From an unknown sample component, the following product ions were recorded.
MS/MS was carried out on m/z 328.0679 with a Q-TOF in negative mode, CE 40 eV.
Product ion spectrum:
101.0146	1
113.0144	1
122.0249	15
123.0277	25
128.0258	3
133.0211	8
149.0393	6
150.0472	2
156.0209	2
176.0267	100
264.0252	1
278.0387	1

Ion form [M-H]-; neutral M computed as 328.0679 + 1.0073 = 329.0752.
Of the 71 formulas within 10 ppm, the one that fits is C15H12FN5OS (+1.6 ppm, RDBE 12).
Explaining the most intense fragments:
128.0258 C7H2N3-, loss of C8H9FN2OS
123.0277 C7H7S-, loss of C8H4FN5O
Output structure C1(c2ccsc2C(=O)Nc2cc(-n3cnnn3)ccc2F)CC1, formula C15H12FN5OS.
